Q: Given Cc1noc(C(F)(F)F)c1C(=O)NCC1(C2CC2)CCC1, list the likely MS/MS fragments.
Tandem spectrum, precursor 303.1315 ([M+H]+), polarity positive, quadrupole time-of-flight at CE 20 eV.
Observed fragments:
mass/charge|Rel. Int.|assignment
81.0710|0.020|C6H9+
109.1020|1.000|C8H13+
175.0323|0.034|C6H5F2N2O2+
178.0122|0.218|C6H3F3NO2+
195.0386|0.328|C6H6F3N2O2+
207.0384|0.128|C7H6F3N2O2+
303.1328|0.253|C14H18F3N2O2+
